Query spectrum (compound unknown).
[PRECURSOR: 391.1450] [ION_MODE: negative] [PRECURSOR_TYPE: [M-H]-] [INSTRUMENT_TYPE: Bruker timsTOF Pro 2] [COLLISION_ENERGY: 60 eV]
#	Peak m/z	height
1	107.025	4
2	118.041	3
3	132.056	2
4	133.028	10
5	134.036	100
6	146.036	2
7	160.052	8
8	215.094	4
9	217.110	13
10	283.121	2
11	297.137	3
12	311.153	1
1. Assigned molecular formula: C18H24N4O4S
2. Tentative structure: CS(=O)(=O)CC1(CC(=O)N2CCC(n3c(=O)[nH]c4cccnc43)CC2)CC1
